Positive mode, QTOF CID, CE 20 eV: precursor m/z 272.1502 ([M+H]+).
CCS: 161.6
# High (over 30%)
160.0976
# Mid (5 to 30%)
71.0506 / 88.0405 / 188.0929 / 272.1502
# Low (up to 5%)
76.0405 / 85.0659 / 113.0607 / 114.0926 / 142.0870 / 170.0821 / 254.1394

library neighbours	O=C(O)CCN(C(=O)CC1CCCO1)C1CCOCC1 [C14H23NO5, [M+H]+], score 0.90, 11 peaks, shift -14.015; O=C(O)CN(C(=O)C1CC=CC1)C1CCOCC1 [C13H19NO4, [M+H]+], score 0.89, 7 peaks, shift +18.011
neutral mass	271.1420
formula	C13H21NO5
smiles	C1CC(N(CC(=O)O)C(=O)CC2CCCO2)CCO1
